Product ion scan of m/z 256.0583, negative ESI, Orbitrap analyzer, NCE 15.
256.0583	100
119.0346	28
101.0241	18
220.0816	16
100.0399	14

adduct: [M+Cl]-
candidate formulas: C7H10F3N5 (+0.3 ppm), C9H16FNO2S (+1.5 ppm), C8H15NO6 (-4.7 ppm)
formula: C8H15NO6
precursor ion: C8H15ClNO6-
fragments: 220.0816 C8H14NO6-; 119.0346 C4H7O4-; 101.0241 C4H5O3-; 100.0399 C4H6NO2-
np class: Carbohydrates; Aminosugars and aminoglycosides
smiles: C1(NC(C)=O)C(O)OC(CO)C(O)C1O
reported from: Homo sapiens, Escherichia coli, Caenorhabditis elegans
